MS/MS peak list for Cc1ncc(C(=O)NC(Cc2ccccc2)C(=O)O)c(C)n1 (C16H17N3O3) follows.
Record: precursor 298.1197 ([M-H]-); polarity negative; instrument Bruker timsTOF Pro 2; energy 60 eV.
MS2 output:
STRONG (>30%): [107.0619 [C6H7N2-]]
MEDIUM (5-30%): [116.0495 [C8H6N-] 118.0656 [C8H8N-]]
WEAK (<5%): [101.0393 [C8H5-] 132.0553 [C7H6N3-]]
Collision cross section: 172.9
